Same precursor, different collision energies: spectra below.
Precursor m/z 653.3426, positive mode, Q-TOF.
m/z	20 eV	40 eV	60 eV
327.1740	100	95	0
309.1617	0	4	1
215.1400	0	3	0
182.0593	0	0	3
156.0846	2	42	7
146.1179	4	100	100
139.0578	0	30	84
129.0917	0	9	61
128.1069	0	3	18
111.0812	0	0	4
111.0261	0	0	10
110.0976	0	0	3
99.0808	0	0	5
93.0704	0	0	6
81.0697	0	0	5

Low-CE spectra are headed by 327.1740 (C16H27N2O3S+); high-CE spectra are headed by 146.1179 (C7H16NO2+).
1. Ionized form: [2M+H]+
2. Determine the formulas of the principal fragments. 327.1740 C16H27N2O3S+; 156.0846 C8H14NS+; 146.1179 C7H16NO2+; 139.0578 C8H11S+; 129.0917 C7H13O2+; 128.1069 C7H14NO+; 111.0261 C6H7S+
3. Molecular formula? C16H26N2O3S
4. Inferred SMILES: Cc1ccc(CC(C)NC(=O)NCC2(CO)CCOCC2)s1
5. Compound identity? 1-{[4-(hydroxymethyl)oxan-4-yl]methyl}-3-[1-(5-methylthiophen-2-yl)propan-2-yl]urea
